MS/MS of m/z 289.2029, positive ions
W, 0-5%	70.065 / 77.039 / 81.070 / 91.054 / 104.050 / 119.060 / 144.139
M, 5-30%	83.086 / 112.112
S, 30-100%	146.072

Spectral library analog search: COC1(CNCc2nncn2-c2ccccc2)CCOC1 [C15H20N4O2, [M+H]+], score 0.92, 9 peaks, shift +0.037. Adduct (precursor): [M+H]+. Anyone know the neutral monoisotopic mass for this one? 288.1950. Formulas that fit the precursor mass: C13H25FN4O2 (-1.8 ppm), C16H24N4O (+2.1 ppm), C15H29ClN2O (-4.2 ppm), C15H28O5 (+6.8 ppm); 9 CHNOPSFCl formulas within 10 ppm. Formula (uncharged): C16H24N4O. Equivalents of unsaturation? 7. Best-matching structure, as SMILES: COC(CNCc1nncn1-c1ccccc1)CC(C)C. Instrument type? Bruker timsTOF Pro 2. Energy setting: 40 eV. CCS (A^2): 172.5.
